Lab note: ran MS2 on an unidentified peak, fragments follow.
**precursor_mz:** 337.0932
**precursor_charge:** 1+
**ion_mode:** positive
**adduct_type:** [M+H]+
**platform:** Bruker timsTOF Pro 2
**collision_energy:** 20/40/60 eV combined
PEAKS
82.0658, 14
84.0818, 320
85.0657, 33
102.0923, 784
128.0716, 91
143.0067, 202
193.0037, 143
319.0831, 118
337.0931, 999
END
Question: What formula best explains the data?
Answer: C14H16ClF3N2O2
Question: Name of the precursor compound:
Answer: (2S)-N-[1-(4-chlorophenyl)-2,2,2-trifluoroethyl]-2-(hydroxymethyl)pyrrolidine-1-carboxamide
Question: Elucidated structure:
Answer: O=C(NC(c1ccc(Cl)cc1)C(F)(F)F)N1CCCC1CO
